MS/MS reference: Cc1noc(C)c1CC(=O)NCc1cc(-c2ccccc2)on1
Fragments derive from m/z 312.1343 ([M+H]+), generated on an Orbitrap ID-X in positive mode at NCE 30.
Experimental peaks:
68.0491 0.107 C4H6N+
105.0331 0.038
110.0597 0.587 C6H8NO+
130.0647 0.026 C9H8N+
138.0547 0.354 C7H8NO2+
149.0229 0.418
175.0866 1.000 C10H11N2O+
176.0707 0.061
294.1246 0.028 C17H16N3O2+
